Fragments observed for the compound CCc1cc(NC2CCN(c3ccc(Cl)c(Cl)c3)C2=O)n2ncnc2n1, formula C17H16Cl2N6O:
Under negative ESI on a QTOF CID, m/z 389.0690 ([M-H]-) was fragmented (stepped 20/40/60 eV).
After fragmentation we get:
over 30%: 161.083 [C8H9N4-], 188.094 [C9H10N5-], 389.069 [C17H15Cl2N6O-]. 5 to 30%: 147.068 [C7H7N4-], 162.080, 216.089 [C10H10N5O-]. up to 5%: 119.060, 146.059 [C9H8NO-], 146.072, 201.065, 240.994 [C10H7Cl2N2O-].
Ion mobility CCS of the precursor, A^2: 197.6
